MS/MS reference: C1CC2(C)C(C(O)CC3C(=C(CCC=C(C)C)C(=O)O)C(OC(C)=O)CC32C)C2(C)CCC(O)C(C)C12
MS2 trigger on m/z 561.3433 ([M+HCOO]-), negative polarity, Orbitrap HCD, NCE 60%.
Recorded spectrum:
mass=59.0133;height=1000  mass=83.0497;height=56  mass=137.0237;height=88  mass=145.0651;height=57  mass=189.1639;height=195  mass=191.1432;height=59  mass=204.1145;height=120  mass=215.1430;height=104  mass=219.1380;height=295  mass=221.1536;height=394  mass=377.2840;height=58  mass=393.3152;height=85
